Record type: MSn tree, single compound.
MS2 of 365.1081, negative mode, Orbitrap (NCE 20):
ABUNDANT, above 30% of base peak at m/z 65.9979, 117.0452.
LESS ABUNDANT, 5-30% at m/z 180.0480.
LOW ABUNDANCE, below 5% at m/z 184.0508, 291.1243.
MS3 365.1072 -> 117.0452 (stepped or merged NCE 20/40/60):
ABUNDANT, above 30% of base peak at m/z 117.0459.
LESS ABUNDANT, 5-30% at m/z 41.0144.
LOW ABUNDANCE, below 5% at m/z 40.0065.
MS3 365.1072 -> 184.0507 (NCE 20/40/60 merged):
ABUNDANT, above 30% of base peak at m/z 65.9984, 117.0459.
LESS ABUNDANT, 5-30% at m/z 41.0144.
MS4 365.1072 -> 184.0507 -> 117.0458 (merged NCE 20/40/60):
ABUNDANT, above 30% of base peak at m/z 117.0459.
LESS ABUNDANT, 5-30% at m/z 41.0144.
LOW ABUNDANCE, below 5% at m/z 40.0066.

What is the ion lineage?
C19H17N4O2S- -(C9H11NOS)-> C10H6N3O-
{"adduct": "[M-H]-", "formula": "C19H18N4O2S", "smiles": "c1c(N)n(-c2ccccc2)c(SCC(=O)Nc2ccc(C)cc2)nc1=O", "name": "2-[(6-amino-4-oxo-1-phenyl-1,4-dihydro-2-pyrimidinyl)thio]-N-(4-methylphenyl)acetamide"}
